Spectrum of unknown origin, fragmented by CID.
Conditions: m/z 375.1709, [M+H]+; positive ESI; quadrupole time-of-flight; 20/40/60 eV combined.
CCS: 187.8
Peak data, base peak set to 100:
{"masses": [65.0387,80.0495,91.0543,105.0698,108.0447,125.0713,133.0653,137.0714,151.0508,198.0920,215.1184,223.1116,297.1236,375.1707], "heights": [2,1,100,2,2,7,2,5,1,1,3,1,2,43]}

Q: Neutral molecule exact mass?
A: 374.1630
Q: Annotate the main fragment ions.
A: 215.1184 C13H15N2O+; 137.0714 C7H9N2O+; 125.0713 C6H9N2O+; 91.0543 C7H7+
Q: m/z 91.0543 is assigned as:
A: C7H7+
Q: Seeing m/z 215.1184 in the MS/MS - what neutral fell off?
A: C10H8O2
Q: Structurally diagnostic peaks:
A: 91.0543 = benzyl/tropylium
Q: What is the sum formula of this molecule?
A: C23H22N2O3
Q: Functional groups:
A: amide, benzene ring, pyridine
Q: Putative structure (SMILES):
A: O=C(NCc1ccnc(OCc2ccccc2)c1)C1COc2ccccc2C1
